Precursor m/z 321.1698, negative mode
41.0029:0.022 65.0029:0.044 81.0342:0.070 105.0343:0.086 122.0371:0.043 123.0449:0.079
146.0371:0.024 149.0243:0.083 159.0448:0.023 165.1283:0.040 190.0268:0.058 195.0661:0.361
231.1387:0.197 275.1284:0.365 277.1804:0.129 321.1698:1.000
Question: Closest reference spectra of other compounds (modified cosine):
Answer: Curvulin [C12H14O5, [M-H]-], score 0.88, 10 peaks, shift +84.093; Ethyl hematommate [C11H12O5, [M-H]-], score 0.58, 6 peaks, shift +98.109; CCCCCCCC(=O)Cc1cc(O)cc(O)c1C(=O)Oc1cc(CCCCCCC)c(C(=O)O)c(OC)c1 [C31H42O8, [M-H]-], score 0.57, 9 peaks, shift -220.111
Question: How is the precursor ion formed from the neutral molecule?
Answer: [M-H]-
Question: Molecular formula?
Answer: C18H26O5
Question: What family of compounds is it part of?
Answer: Organic oxygen compounds > Organooxygen compounds > Carbonyl compounds
Question: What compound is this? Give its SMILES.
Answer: CCCCCCCC(=O)c1c(O)cc(O)cc1CC(=O)OCC
Question: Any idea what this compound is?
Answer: Cytosporone b
Question: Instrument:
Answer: Orbitrap ID-X
Question: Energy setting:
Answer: merged NCE 20/30/60
